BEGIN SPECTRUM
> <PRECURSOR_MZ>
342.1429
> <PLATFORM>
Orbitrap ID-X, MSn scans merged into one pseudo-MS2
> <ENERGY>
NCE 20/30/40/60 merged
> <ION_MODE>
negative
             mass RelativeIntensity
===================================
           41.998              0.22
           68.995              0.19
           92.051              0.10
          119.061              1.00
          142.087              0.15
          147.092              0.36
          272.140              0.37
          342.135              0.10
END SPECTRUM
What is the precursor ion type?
[M-H]-
Neutral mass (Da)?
343.1508
Candidate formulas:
C21H23ClFN (-0.4 ppm), C16H20F3N3O2 (-1.7 ppm), C16H26ClN3OS (+4.9 ppm); 27 CHNOPSFCl formulas within 5 ppm
Elemental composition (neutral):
C16H20F3N3O2
Proposed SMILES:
O=C(Nc1ccc(C2CCC2)cn1)N1CCC(O)(C(F)(F)F)CC1
